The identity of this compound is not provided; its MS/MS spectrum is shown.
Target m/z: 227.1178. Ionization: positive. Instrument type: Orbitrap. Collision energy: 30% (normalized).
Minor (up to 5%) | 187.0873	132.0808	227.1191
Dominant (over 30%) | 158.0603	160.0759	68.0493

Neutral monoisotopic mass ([M+H]+): 227.1178 - 1.0073 = 226.1105 Da
3 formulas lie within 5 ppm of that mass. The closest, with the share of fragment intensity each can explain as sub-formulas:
C14H14N2O -0.4 ppm, 100%
C6H16ClFN6 -1.7 ppm, 47%
C6H18N4O3S +2.5 ppm, 0%
Checked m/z 160.0759 again - fits C10H10NO+ under C14H14N2O, nothing fits under C6H16ClFN6.
best_formula=C14H14N2O ppm_error=-0.4 rdbe=9
MS2 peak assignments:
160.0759 C10H10NO+, loss of C4H5N
158.0603 C10H8NO+, loss of C4H7N
68.0493 C4H6N+, loss of C10H9NO
Spectrum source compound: C#CCN(C)Cc1ccc(O)c2ncccc12, C14H14N2O.
Chemical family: Organoheterocyclic compounds > Quinolines and derivatives > 8-hydroxyquinolines
